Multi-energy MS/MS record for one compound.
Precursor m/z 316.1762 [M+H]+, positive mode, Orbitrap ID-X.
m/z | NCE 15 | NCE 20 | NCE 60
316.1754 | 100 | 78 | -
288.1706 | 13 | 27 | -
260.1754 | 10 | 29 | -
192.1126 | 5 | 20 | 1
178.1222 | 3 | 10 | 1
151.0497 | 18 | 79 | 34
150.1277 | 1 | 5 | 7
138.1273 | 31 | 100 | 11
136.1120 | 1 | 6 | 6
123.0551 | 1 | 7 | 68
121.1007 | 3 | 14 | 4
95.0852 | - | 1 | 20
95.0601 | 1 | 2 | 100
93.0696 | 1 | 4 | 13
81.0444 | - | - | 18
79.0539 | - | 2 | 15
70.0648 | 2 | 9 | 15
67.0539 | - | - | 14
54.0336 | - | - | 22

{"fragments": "138.1273 C9H16N+, 121.1007 C9H13+, 95.0852 C7H11+, 93.0696 C7H9+, 79.0539 C6H7+, 70.0648 C4H8N+, 67.0539 C5H7+, 54.0336 C3H4N+", "formula": "C16H21N5O2", "smiles": "C1CC(C2CCCC2)N(C(=O)c2nnn3cc(C)[nH]c(=O)c23)C1"}
